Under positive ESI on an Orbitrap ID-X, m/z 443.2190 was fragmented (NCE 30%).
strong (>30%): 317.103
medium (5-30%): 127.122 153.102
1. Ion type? [M+H]+
2. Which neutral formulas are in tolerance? C25H26N6O2 (0.0 ppm), C15H32F5N4O3P (-3.4 ppm), C19H37Cl2FN4S (+3.9 ppm); 74 CHNOPSFCl formulas within 5 ppm
3. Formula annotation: C25H26N6O2
4. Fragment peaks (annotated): 317.103 C18H13N4O2+; 153.102 C8H13N2O+; 127.122 C7H15N2+
5. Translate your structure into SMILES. c1(C#C)cccc(Nc2ncnc3cc(OC)c(NC(=O)N4CC5CCN(C)C5C4)cc23)c1
6. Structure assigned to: Theliatinib
